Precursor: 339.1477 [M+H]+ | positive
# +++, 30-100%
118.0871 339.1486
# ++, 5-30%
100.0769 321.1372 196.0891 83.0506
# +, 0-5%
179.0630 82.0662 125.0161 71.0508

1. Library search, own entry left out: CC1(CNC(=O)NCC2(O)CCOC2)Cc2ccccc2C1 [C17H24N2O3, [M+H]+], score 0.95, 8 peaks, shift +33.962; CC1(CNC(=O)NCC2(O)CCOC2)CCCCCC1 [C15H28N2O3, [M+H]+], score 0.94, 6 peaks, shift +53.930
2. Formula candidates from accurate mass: C10H22F4N4O2S (+1.4 ppm), C17H23ClN2O3 (+2.1 ppm), C16H23N2O4P (+2.6 ppm), C14H23FO8 (+8.1 ppm); 55 CHNOPSFCl formulas within 10 ppm
3. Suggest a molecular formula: C17H23ClN2O3
4. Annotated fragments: 321.1372 C17H22ClN2O2+, 196.0891 C11H15ClN+, 118.0871 C5H12NO2+, 100.0769 C5H10NO+, 83.0506 C5H7O+
5. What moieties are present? alcohol, urea, benzene ring, aryl chloride
6. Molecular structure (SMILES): N(CC1(O)CCOC1)C(=O)NCC1(c2ccccc2Cl)CCC1
7. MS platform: Bruker timsTOF Pro 2
8. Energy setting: 20 eV
9. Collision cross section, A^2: 174.6
